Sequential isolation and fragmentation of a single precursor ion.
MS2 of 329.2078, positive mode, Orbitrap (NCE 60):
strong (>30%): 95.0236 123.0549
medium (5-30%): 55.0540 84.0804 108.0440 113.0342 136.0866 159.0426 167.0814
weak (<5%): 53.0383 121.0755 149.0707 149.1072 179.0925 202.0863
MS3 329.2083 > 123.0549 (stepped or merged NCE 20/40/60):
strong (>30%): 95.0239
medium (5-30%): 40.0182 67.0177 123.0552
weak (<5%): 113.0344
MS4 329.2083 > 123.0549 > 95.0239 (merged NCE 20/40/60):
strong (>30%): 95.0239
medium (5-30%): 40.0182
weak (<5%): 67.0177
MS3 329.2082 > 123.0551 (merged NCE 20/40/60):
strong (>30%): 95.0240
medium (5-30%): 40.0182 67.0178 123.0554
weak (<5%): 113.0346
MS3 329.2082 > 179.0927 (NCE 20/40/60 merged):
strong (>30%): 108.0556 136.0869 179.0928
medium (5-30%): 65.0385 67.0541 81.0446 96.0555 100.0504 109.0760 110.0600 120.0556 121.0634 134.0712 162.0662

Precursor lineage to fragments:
C17H25N6O+ -(C11H18N4)-> C6H7N2O+ -(C2H4)-> C4H3N2O+
C17H25N6O+ -(C9H14N2)-> C8H11N4O+
1. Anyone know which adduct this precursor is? [M+H]+
2. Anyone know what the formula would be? C17H24N6O
3. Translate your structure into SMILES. C(C)n1nccc1C(=O)N1CCCCC1c1nncn1CC1CC1
4. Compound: 2-[4-(CYCLOPROPYLMETHYL)-4H-1,2,4-TRIAZOL-3-YL]-1-(1-ETHYL-1H-PYRAZOLE-5-CARBONYL)PIPERIDINE
